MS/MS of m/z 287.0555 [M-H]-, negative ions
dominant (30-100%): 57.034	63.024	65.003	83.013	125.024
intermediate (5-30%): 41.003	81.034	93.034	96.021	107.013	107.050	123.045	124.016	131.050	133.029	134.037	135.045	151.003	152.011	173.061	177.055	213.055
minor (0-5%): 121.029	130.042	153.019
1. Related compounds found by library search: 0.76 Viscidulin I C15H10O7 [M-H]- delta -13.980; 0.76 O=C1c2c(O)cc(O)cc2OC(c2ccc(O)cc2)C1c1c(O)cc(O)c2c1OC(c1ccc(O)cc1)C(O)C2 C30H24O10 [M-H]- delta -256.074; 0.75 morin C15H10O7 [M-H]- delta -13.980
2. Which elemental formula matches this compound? C15H12O6
3. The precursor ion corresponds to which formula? C15H11O6-
4. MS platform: Orbitrap ID-X
5. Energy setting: 60% (normalized)
